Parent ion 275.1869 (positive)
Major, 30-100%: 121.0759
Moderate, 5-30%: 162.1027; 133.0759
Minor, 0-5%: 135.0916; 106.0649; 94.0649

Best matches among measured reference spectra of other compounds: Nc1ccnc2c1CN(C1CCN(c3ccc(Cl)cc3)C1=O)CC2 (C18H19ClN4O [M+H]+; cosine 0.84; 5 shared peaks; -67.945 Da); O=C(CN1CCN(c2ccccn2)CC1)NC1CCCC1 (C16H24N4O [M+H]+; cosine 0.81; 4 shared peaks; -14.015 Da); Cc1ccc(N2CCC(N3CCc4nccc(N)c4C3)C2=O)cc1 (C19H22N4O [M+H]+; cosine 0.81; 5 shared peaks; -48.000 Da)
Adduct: [M+H]+
Which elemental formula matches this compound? C15H22N4O
Formula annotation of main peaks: 162.1027 C9H12N3+; 135.0916 C8H11N2+; 133.0759 C8H9N2+; 121.0759 C7H9N2+; 94.0649 C6H8N+
Which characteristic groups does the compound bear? amide; tertiary amine; pyridine
Compound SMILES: C1CN(CC(=O)NCC2CCC2)Cc2c(N)ccnc21
Instrument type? Orbitrap ID-X
Collision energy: 45% (normalized)
